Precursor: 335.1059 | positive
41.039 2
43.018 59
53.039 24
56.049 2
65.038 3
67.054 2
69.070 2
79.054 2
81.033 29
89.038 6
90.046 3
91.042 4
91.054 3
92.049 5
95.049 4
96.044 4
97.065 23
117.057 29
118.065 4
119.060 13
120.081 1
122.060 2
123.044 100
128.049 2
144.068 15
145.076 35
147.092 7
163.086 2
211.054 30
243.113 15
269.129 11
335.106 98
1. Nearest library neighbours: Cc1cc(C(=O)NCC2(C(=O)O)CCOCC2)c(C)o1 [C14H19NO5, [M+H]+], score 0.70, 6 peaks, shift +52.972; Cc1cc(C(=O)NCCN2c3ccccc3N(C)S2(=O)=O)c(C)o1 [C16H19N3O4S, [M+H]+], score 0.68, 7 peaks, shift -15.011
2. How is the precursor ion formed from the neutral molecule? [M+H]+
3. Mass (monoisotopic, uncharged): 334.0987
4. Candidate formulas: C16H18N2O4S (-0.3 ppm), C24H14O2 (-2.3 ppm), C9H24ClN4O3PS (-2.7 ppm), C9H12F6N6O (+2.8 ppm); 45 CHNOPSFCl formulas within 5 ppm
5. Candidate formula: C16H18N2O4S
6. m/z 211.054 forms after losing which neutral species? C7H8O2
7. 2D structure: Cc1cc(C(=O)Nc2ccc(N3CCCS3(=O)=O)cc2)c(C)o1
8. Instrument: Orbitrap ID-X, MSn scans merged into one pseudo-MS2
9. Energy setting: NCE 20/40/45/60 merged
